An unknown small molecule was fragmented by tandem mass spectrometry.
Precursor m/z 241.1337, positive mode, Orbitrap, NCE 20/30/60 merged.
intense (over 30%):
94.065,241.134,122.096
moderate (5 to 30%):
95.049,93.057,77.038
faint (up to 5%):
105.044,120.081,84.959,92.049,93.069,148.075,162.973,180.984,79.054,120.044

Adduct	[M+H]+
Formula	C15H16N2O
Smiles	c1ccc(NC(=O)Nc2ccc(CC)cc2)cc1
Name	INH14
